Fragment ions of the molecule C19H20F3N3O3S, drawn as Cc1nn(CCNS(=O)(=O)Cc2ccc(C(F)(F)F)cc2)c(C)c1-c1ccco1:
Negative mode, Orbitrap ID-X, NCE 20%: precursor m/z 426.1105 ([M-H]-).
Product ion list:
(426.1099 100)[C19H19F3N3O3S-] (161.0711 17) (264.0301 9) (238.0146 8) (63.9618 6)[O2S-].
